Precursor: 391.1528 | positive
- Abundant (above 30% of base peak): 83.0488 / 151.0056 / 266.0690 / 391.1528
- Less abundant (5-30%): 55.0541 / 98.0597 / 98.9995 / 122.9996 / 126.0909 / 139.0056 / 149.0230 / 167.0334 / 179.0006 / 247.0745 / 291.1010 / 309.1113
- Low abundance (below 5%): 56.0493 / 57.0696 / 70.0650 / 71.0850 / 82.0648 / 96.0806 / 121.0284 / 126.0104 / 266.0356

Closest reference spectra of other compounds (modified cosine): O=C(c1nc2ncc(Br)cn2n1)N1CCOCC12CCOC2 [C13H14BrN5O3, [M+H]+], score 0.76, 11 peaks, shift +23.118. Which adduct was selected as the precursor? [M+H]+. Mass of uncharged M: 390.1459. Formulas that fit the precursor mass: C19H23ClN4O3 (-0.9 ppm), C14H20F2N6O5 (-2.1 ppm), C15H32FO4PS2 (-2.2 ppm); 68 CHNOPSFCl formulas within 5 ppm. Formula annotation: C19H23ClN4O3. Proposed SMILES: CCCc1nc(C(=O)N2CCOCC23CCOC3)nn1-c1ccccc1Cl. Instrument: Orbitrap ID-X. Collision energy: merged NCE 20/45/60.
